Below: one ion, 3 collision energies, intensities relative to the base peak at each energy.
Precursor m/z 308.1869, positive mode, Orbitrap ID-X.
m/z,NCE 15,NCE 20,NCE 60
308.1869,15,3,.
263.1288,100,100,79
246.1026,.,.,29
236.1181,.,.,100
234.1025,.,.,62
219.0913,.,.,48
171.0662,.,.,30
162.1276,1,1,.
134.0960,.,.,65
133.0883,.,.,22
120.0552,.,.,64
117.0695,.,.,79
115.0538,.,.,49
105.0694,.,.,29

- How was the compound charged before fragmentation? [M+H]+
- Annotate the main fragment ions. 263.1288 C16H15N4+, 246.1026 C16H12N3+, 234.1025 C15H12N3+, 171.0662 C9H7N4+, 134.0960 C9H12N+, 133.0883 C9H11N+, 117.0695 C9H9+, 115.0538 C9H7+
- Formula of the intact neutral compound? C18H21N5
- What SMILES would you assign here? Cc1ccc(C(CNc2ncnc3ncccc23)N(C)C)cc1
